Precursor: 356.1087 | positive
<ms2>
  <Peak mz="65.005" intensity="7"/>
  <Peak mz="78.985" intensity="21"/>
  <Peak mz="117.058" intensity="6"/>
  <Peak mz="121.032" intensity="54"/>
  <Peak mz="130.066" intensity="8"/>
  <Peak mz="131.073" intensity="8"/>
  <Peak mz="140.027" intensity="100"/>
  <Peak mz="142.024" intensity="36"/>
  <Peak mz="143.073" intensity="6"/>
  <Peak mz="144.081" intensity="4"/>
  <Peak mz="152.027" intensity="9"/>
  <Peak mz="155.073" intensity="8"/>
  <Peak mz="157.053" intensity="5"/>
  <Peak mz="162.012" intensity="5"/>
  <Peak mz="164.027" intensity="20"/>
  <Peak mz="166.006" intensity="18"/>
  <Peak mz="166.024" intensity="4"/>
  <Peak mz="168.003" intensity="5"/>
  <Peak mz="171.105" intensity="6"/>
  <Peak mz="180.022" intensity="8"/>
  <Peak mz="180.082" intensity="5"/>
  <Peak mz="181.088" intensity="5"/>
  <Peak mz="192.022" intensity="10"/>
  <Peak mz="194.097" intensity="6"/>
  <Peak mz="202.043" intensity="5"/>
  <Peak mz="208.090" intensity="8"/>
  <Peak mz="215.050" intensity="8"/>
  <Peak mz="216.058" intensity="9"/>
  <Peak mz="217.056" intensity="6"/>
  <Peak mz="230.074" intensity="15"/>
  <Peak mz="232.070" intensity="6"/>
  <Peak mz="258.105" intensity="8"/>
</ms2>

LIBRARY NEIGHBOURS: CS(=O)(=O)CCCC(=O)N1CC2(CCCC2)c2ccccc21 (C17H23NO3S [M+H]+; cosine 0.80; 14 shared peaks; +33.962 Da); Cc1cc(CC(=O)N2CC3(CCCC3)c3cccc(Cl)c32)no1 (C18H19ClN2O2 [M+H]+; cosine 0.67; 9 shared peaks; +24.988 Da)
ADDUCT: [M+H]+
FORMULA: C17H22ClNO3S
GROUPS: amide; sulfone; benzene ring; aryl chloride
SMILES: CS(=O)(=O)CCCC(=O)N1CC2(CCCC2)c2cccc(Cl)c21
INSTRUMENT: Bruker timsTOF Pro 2
COLLISION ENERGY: 60 eV
CCS: 177.8
